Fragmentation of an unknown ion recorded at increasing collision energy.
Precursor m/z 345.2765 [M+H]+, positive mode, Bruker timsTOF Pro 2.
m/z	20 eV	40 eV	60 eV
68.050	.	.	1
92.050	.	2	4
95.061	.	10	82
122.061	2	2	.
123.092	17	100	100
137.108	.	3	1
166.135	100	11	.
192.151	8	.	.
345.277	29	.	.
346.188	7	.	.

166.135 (C9H16N3+) rules the low-energy spectrum, and 123.092 (C7H11N2+) rules the high-energy one.
- What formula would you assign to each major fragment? 166.135 C9H16N3+, 123.092 C7H11N2+, 95.061 C5H7N2+
- Which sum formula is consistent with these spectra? C19H32N6
- Give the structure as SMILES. CCn1cc(CCN(C)CC2CCCN(C)C2c2ccnn2C)cn1
